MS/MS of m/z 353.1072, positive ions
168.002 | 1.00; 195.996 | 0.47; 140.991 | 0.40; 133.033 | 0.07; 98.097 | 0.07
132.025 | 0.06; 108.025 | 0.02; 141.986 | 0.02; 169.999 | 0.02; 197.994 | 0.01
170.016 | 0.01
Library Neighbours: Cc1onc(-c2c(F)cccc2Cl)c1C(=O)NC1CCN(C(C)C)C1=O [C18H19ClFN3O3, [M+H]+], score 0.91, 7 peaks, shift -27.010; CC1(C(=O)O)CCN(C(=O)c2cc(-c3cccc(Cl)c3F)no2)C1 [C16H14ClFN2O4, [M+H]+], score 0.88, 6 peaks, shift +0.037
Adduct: [M+H]+
Formula: C17H18ClFN2O3
Fragments: 195.996 C9H4ClFNO+, 168.002 C8H4ClFN+, 98.097 C6H12N+
Groups: amide, alcohol, benzene ring, aryl fluoride, aryl chloride
Smiles: Cc1onc(-c2c(F)cccc2Cl)c1C(=O)N(C)C1CCCC1O
Name: 3-(2-chloro-6-fluorophenyl)-N-[(1R,2R)-2-hydroxycyclopentyl]-N,5-dimethyl-1,2-oxazole-4-carboxamide
Instrument: Bruker timsTOF Pro 2
Collision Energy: 60 eV
Ccs: 172.8
